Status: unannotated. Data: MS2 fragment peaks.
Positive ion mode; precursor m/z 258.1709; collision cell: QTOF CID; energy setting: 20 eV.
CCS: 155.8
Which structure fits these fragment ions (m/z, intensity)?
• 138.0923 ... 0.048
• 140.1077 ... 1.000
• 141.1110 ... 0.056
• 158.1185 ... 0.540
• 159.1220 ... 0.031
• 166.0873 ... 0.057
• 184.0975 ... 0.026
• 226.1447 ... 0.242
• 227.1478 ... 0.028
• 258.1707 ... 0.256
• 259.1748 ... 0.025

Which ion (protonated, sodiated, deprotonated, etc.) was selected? [M+H]+. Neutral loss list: CH4O (methanol) to 226.1447. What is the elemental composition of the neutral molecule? C13H23NO4. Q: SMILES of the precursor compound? COC(C)CC(=O)N1CCCCC1CCC(=O)O.
